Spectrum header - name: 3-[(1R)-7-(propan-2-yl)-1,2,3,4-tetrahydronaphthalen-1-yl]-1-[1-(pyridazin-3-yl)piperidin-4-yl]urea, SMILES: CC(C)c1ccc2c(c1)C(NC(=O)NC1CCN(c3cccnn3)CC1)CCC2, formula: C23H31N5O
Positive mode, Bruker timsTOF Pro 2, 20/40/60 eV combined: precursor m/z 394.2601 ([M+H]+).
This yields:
- >30%: 205.1094 222.1362 173.1334 131.0863
- 5-30%: 108.0566 394.2617 162.1034 179.1299
